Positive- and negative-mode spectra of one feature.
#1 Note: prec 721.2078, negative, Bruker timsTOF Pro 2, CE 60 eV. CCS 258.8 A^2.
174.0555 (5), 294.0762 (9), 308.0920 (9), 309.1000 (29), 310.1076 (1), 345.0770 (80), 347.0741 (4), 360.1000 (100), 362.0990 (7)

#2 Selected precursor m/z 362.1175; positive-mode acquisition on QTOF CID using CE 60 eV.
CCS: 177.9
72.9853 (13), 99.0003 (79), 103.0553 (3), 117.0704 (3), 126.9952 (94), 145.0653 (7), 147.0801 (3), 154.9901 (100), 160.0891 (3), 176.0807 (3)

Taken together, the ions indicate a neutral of 361.1075 from 721.2078 as [2M-H]-; 361.1102 from 362.1175 as [M+H]+.
1. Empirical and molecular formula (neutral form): C19H20ClNO4
2. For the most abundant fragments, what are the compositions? from the [2M-H]- precursor, 360.1000 C19H19ClNO4-; 308.0920 C18H14NO4-; 294.0762 C17H12NO4-; 174.0555 C10H8NO2-
3. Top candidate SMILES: C(=O)(c1cc(O)ccc1Cl)N1CCc2cc(OC)c(OC)cc2CC1
